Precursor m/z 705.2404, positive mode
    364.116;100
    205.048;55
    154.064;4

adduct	[2M+Na]+
formula	C19H19NO5
fragments	364.116 C19H19NNaO5+, 154.064 C11H8N+
smiles	COc1cccc(OCC(=O)N2CCc3ccccc3C2C(=O)O)c1
instrument	Bruker timsTOF Pro 2
collision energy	40 eV
ccs	252.9
